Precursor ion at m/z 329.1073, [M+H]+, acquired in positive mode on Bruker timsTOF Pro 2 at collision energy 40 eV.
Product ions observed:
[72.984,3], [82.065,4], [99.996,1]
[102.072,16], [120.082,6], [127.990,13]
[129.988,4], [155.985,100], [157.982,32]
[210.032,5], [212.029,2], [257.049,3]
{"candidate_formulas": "C17H22Cl2O2 (+1.0 ppm), C15H18ClFN2O3 (+3.1 ppm), C13H17F5N2S (-9.9 ppm); 72 CHNOPSFCl formulas within 10 ppm", "formula": "C15H18ClFN2O3", "smiles": "O=C(c1cnc(OCC2CC2)c(Cl)c1)N1CC(F)CC1CO"}
